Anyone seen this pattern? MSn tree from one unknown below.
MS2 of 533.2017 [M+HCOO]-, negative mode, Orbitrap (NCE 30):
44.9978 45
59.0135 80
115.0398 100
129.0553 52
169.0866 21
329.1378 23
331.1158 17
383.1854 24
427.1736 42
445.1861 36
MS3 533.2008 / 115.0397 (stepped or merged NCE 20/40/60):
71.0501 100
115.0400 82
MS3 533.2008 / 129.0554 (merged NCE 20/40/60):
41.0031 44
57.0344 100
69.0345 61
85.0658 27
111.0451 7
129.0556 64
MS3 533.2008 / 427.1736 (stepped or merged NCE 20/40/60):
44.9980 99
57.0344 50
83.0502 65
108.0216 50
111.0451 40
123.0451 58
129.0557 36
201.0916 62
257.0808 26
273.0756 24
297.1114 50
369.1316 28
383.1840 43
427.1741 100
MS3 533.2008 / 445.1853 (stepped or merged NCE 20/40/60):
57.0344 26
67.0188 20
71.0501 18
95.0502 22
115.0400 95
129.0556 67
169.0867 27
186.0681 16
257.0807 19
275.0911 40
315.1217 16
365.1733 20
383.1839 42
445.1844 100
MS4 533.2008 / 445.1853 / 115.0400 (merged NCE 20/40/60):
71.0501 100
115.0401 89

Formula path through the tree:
C27H33O11-, minus C22H26O8 gives C5H7O3-
C27H33O11-, minus C21H24O8 gives C6H9O3-
C27H33O11-, minus C3H6O4 gives C24H27O7-
C27H33O11-, minus C3H4O3 gives C24H29O8-, minus C19H22O5 gives C5H7O3-
From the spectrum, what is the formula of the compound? C26H32O9
Which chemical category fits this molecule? Lipids and lipid-like molecules > Prenol lipids > Triterpenoids
Natural-product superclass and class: Terpenoids / Triterpenoids / Limonoids
Structure, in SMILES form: CC1(C)OC(=O)CC(O)C2(C)C1CC(=O)C1(C)C2C(O)CC2(C)C(c3ccoc3)OC(=O)C3OC321
